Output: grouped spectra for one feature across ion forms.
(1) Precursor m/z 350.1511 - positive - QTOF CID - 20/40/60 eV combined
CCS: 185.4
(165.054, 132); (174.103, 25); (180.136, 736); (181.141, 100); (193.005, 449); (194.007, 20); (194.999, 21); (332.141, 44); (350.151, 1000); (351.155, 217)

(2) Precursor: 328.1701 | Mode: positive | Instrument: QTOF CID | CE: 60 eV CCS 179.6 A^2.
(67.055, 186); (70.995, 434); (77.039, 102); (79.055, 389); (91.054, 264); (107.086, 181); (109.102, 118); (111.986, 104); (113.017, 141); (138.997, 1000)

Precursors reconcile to 327.1619 from 350.1511 as [M+Na]+; 327.1628 from 328.1701 as [M+H]+.
{"formula": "C15H25N3O3S", "fragments": "from the [M+Na]+ precursor, 332.141 C15H23N3NaO2S+; 180.136 C9H19NNaO+", "smiles": "COCc1csc(NC(=O)N(C)CC2(O)CCCCCC2)n1"}
